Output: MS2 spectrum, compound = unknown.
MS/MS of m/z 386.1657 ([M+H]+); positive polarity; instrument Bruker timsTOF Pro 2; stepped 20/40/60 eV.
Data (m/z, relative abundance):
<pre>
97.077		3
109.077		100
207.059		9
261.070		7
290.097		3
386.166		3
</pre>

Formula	C19H23N5O2S
Smiles	Cc1c(CNC(=O)CCn2cnc3sc4c(c3c2=O)CCCC4)cnn1C
